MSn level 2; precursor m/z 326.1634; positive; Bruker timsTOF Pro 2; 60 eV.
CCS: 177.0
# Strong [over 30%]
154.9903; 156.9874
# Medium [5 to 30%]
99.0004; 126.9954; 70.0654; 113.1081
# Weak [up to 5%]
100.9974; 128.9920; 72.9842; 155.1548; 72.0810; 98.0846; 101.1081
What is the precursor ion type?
[M+H]+
Monoisotopic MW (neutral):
325.1557
From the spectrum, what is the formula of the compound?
C16H24ClN3O2
Peak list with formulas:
154.9903 C7H4ClO2+; 126.9954 C6H4ClO+; 113.1081 C6H13N2+; 99.0004 C5H4Cl+; 70.0654 C4H8N+
Structure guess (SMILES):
CC(CNC(=O)c1ccc(Cl)cc1O)CN1CCN(C)CC1
